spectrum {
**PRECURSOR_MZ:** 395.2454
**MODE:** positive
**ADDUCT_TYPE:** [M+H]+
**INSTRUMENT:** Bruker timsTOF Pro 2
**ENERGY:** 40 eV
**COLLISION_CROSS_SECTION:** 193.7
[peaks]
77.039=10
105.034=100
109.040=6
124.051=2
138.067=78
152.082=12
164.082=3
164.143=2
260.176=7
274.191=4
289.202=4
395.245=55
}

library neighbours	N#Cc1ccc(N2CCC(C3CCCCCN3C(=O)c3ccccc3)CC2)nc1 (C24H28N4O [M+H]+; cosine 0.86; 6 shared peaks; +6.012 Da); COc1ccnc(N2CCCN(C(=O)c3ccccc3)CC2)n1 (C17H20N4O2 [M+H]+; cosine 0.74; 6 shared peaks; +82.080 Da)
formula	C23H30N4O2
rdbe	11
smiles	COc1ccnc(N2CCC(C3CCCCCN3C(=O)c3ccccc3)CC2)n1
name	1-benzoyl-2-[1-(4-methoxypyrimidin-2-yl)piperidin-4-yl]azepane
